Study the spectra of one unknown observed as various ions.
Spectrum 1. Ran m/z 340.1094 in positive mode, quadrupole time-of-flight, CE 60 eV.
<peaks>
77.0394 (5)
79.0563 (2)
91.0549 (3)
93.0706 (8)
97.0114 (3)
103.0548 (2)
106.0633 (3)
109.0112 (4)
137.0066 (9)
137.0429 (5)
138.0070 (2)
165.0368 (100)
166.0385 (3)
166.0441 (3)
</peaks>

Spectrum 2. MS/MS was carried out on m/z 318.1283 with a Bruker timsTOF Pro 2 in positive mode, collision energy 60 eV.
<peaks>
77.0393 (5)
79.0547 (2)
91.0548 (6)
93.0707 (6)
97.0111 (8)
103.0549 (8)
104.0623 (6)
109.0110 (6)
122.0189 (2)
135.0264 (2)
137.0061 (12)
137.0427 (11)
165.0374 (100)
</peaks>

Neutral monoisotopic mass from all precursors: 317.1202 from 340.1094 as [M+Na]+; 317.1210 from 318.1283 as [M+H]+.
1. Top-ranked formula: C16H19N3O2S
2. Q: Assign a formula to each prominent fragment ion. from the [M+H]+ precursor, 165.0374 C9H9OS+; 137.0427 C8H9S+; 137.0061 C7H5OS+; 109.0110 C6H5S+; 97.0111 C5H5S+
3. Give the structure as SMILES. c12cc(C(=O)N3CCCC3c3noc(C)n3)sc1CCCC2
4. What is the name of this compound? 5-methyl-3-[1-(4,5,6,7-tetrahydro-1-benzothiophene-2-carbonyl)pyrrolidin-2-yl]-1,2,4-oxadiazole
